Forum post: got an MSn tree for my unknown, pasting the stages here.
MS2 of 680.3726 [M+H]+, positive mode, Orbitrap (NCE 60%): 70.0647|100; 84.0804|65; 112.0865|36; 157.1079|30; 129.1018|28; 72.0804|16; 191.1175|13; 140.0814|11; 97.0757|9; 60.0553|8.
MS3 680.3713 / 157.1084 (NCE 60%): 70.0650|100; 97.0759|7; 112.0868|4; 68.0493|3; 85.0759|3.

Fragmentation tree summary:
C30H50N9O9+, minus C24H37N5O8 gives C6H13N4O+
1. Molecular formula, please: C30H49N9O9
2. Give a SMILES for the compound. CC(C)C(NC(=O)C(CC(=O)O)NC(=O)C(CCCCN)NC(=O)C(N)CCCN=C(N)N)C(=O)NC(Cc1ccc(O)cc1)C(=O)O
3. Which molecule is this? Thymopentin
